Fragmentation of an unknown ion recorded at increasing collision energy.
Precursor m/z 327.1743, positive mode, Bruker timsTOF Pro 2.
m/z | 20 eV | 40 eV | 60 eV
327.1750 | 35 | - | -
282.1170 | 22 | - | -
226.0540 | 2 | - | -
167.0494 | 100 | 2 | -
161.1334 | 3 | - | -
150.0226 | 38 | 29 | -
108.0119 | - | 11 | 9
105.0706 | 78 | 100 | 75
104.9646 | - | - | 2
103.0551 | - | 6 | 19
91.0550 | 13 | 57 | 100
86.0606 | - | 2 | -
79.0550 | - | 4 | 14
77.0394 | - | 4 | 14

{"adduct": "[M+H]+", "formula": "C16H26N2O3S", "smiles": "CN(C)S(=O)(=O)CC(=O)NC(Cc1ccccc1)C(C)(C)C"}
